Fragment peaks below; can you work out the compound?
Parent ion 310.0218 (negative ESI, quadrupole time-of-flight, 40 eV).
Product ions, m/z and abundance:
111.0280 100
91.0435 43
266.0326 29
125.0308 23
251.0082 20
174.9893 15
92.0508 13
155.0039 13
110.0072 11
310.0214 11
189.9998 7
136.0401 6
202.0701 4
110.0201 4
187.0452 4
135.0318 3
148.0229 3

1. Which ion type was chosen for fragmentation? [M-H]-
2. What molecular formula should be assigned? C13H13NO4S2
3. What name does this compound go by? 3-(5-ethylthiophene-2-sulfonamido)benzoic acid
4. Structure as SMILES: CCc1ccc(S(=O)(=O)Nc2cccc(C(=O)O)c2)s1
